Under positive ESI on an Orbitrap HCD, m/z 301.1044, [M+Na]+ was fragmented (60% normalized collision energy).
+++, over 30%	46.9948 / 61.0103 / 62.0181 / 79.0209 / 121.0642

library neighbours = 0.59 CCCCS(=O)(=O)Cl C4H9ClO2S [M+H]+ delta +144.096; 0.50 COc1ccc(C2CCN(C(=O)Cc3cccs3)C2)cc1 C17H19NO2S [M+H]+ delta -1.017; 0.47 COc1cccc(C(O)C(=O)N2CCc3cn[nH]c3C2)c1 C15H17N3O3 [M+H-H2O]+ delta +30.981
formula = C15H18O5
class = Phenylpropanoids and polyketides > Coumarins and derivatives
np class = Shikimates and Phenylpropanoids; Coumarins; Simple coumarins
smiles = COc1ccc2ccc(=O)oc2c1CC(O)C(C)(C)O
name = Meranzin
